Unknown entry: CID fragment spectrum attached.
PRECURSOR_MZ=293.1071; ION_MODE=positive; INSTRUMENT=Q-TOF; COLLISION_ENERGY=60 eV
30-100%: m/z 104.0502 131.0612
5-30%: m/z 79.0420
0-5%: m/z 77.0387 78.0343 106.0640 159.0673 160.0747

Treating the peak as [M+H]+ leaves a neutral of 293.1071 - 1.0073 = 292.0998 Da.
Of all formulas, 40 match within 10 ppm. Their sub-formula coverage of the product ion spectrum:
C13H13F5N2 -0.2 ppm, 100%
C11H10F2N8 +0.6 ppm, 100%
C13H16N4O2S +1.5 ppm, 100%
C8H11F3N8O -3.3 ppm, 100%
Tie-break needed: C13H16N4O2S = C13H13F5N2 on fragment coverage. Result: C13H16N4O2S (+1.5 ppm, RDBE 8).
Fragment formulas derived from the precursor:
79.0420 C5H5N+, loss of C8H12N3O2S
78.0343 C5H4N+, loss of C8H13N3O2S
Fragment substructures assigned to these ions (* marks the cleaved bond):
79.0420 *c1ccncc1
78.0343 *c1ccncc1
The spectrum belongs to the C13H16N4O2S compound O=S(=O)(CCC1CC1)Nc1cc(-c2ccncc2)n[nH]1.
